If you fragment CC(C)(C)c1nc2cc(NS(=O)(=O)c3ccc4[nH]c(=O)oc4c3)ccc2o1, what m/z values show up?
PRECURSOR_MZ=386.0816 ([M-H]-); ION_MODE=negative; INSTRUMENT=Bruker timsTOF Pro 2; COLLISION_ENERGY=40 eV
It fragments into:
+++ (>30%): 133.017 [C7H3NO2-]. ++ (5-30%): 149.012, 196.979. + (<5%): 386.083 [C18H16N3O5S-].
